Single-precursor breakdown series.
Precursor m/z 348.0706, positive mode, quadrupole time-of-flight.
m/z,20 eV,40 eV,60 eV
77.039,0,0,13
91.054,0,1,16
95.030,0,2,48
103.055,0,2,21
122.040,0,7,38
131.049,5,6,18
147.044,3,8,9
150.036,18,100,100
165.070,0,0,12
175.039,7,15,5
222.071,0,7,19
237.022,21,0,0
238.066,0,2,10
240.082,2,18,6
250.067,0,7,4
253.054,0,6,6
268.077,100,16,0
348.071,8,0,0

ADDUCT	[M+H]+
FRAGMENTS	268.077 C16H11FNO2+; 240.082 C15H11FNO+; 237.022 C11H9O4S+; 222.071 C15H9FN+; 131.049 C9H7O+; 122.040 C7H5FN+; 103.055 C8H7+; 95.030 C6H4F+
FORMULA	C17H14FNO4S
SMILES	CS(=O)(=O)Cc1c(C(=O)Nc2cccc(F)c2)oc2ccccc12
